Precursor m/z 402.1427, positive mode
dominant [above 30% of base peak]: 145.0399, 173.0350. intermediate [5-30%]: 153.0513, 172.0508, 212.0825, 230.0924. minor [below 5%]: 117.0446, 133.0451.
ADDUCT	[M+H]+
NEUTRAL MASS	401.1351
FORMULA	C21H18F3N3O2
SMILES	CC(c1cccc(C(F)(F)F)c1)N(C(=O)c1n[nH]c2ccccc2c1=O)C1CC1
INSTRUMENT	Bruker timsTOF Pro 2
COLLISION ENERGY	40 eV
CCS	190.1
